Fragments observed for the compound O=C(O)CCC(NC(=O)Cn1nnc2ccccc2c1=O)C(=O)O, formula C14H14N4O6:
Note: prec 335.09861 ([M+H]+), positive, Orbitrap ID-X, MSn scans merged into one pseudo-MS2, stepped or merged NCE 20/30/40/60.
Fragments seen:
51.02290/32
65.03847/81
68.04924/15
77.03847/34
84.04400/90
92.04934/12
93.03338/8
95.04900/15
105.03333/11
120.04421/29
121.02822/100
132.04422/67
150.05458/18
160.03880/9
170.04455/26
177.06546/17
